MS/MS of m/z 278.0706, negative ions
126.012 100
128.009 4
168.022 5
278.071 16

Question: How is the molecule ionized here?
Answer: [M-H]-
Question: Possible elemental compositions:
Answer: C6H13F4N5OS (+0.7 ppm), C13H14ClN3O2 (+1.5 ppm), C11H10FN5O3 (+4.0 ppm), C7H16ClF2N3O4 (-6.7 ppm), C8H14FN5O3S (-8.1 ppm); 32 CHNOPSFCl formulas within 10 ppm
Question: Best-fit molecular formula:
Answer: C13H14ClN3O2
Question: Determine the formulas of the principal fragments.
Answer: 168.022 C8H7ClNO-; 126.012 C6H5ClN-
Question: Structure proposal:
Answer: Cc1noc(CCCC(=O)Nc2cccc(Cl)c2)n1
Question: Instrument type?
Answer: Bruker timsTOF Pro 2
Question: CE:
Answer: 20 eV
Question: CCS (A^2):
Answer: 169.8
